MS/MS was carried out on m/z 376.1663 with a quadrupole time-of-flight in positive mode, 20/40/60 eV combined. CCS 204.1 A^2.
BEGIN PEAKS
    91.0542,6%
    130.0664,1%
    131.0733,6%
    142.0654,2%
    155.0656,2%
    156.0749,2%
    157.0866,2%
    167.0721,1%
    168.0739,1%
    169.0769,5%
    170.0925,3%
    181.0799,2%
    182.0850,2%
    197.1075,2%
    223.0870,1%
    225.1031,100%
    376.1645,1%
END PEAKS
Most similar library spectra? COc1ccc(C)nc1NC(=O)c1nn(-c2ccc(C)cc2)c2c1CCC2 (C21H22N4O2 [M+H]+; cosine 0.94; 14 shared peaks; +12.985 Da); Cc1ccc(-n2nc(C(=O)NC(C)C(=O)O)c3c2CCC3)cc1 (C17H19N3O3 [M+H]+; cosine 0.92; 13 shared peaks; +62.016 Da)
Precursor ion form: [M+H]+
Formula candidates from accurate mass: C22H21N3O3 (+2.0 ppm), C11H29N5O5S2 (-5.3 ppm), C19H25N3O3S (-7.0 ppm), C14H28F2NO6P (-8.5 ppm); 85 CHNOPSFCl formulas within 10 ppm
Chemical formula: C22H21N3O3
Propose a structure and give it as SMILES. CC(=O)Nc1ccc(OC(=O)c2nn(-c3ccc(C)cc3)c3c2CCC3)cc1
